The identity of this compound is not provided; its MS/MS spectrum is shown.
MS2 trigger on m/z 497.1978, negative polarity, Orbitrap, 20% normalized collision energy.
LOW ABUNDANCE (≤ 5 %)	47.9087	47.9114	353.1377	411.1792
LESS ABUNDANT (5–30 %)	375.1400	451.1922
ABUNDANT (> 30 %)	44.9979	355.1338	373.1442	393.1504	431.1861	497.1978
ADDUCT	[M+HCOO]-
FORMULA	C24H30F2O6
RDBE	9
CLASS	Steroids and steroid derivatives / Hydroxysteroids
NAME	Fluocinolone acetonide
SMILES	CC1(C)OC2CC3C4CC(F)C5=CC(=O)C=CC5(C)C4(F)C(O)CC3(C)C2(C(=O)CO)O1
